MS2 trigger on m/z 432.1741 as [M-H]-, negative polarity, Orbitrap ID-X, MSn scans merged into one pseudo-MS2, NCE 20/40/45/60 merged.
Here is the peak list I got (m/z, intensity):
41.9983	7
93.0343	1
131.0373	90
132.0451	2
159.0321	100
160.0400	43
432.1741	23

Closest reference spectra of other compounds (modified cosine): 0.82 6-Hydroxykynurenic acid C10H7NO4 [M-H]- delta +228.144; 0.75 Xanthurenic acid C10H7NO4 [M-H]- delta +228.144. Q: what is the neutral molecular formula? C25H27N3O2S. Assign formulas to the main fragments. 160.0400 C9H6NO2-, 159.0321 C9H5NO2-, 131.0373 C8H5NO-, 41.9983 CNO-. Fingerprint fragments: 41.9983 = cyanate. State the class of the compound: Diazinanes / Piperazines. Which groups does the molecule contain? tertiary amine, aniline nitrogen, benzene ring, pyridine, piperazine, thiophene. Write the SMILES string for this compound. O=c1ccc2ccc(OCCCCN3CCN(c4cccc5sccc45)CC3)cc2[nH]1. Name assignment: Brexpiprazole.
